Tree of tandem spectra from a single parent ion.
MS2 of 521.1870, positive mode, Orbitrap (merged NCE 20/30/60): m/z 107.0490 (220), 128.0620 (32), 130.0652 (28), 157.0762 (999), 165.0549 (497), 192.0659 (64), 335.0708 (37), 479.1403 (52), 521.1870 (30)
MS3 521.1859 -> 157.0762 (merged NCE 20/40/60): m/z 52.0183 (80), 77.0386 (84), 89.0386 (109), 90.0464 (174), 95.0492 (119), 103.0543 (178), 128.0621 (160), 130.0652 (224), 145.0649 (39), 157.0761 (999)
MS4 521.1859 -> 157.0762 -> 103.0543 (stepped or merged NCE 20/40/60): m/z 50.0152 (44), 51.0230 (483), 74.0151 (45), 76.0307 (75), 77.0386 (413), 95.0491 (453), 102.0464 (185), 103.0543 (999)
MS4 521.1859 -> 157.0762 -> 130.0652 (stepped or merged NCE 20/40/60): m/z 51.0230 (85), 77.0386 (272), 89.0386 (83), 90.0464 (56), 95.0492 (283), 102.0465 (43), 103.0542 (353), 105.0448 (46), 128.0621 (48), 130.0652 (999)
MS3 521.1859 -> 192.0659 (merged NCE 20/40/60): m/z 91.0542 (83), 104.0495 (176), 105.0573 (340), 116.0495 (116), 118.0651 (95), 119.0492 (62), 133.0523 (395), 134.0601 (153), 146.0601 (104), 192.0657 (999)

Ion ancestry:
C27H29N4O5S+ -(C17H20N2O5S)-> C10H9N2+ -(C2H2N2)-> C8H7+
C27H29N4O5S+ -(C17H20N2O5S)-> C10H9N2+ -(CHN)-> C9H8N+
Precursor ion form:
[M+H]+
Which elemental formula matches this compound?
C27H28N4O5S
So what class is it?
Organoheterocyclic compounds > Azoles > Pyrazoles
Structural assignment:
CC(C)OC(=O)COc1cccc(CN(Cc2ccc(-n3cccn3)cc2)S(=O)(=O)c2cccnc2)c1
Identify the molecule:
Taprenepag isopropyl
